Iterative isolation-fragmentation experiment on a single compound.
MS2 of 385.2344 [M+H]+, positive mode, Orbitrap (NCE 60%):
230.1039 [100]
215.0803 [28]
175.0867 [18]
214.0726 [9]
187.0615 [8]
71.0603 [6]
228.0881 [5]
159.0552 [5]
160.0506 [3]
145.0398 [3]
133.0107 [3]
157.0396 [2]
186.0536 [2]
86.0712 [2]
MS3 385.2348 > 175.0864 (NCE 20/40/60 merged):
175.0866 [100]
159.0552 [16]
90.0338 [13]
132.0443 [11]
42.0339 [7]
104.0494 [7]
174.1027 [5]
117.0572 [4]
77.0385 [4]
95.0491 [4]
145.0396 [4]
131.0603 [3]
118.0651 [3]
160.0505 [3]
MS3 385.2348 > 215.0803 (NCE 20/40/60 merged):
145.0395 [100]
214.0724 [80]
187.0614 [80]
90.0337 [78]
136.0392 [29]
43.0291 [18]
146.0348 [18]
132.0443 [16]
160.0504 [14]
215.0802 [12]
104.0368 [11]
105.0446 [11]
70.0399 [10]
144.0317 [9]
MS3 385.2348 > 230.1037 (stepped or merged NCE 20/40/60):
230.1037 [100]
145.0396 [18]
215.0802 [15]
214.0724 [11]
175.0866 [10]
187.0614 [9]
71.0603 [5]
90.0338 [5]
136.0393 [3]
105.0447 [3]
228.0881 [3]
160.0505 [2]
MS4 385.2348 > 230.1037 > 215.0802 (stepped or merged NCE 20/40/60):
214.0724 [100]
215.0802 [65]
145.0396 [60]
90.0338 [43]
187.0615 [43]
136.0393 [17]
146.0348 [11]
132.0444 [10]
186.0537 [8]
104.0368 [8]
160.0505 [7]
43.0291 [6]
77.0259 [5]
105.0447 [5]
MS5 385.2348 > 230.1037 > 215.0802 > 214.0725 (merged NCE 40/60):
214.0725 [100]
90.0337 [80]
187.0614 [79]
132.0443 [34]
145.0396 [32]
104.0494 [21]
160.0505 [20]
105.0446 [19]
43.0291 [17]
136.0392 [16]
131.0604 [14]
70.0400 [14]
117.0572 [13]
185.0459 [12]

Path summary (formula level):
C20H29N6O2+ -(C10H18N4O)-> C10H11N2O+
C20H29N6O2+ -(C9H17NO)-> C11H12N5O+ -(CH3)-> C10H9N5O+ -(H)-> C10H8N5O+
formula: C20H28N6O2
smiles: CN(C)c1ncn(-c2cccc(NC(=O)N3CCC(C4CCOCC4)C3)c2)n1
